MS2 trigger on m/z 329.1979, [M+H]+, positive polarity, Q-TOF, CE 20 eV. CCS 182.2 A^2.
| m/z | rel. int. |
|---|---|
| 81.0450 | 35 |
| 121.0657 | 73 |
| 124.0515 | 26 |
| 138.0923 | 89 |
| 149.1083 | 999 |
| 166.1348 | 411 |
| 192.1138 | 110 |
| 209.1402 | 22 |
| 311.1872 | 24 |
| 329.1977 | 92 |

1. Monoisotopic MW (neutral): 328.1899
2. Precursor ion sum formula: C18H25N4O2+
3. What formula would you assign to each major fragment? 192.1138 C10H14N3O+; 166.1348 C9H16N3+; 149.1083 C9H13N2+
4. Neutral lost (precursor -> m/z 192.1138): C8H11NO
5. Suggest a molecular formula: C18H24N4O2
6. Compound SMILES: c1ccccc1C(CO)NC(=O)NCc1ccn(C2CCCC2)n1
